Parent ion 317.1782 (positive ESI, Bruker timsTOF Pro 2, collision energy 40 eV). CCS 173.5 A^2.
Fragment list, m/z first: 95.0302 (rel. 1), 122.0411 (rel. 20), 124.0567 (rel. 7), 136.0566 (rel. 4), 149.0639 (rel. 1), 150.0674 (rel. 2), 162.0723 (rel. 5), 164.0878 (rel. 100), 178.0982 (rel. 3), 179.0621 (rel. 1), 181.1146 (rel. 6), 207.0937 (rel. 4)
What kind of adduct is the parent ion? [M+H]+. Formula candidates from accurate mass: C15H26FN2O2P (-2.1 ppm), C9H23ClF2N8 (+2.2 ppm), C17H21FN4O (+3.1 ppm); 24 CHNOPSFCl formulas within 10 ppm. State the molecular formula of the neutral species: C17H21FN4O. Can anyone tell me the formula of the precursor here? C17H22FN4O+. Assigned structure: N#CC1(CNC(=O)NC2CCN(c3ccccc3F)C2)CCC1. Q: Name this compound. 3-[(1-cyanocyclobutyl)methyl]-1-[1-(2-fluorophenyl)pyrrolidin-3-yl]urea.
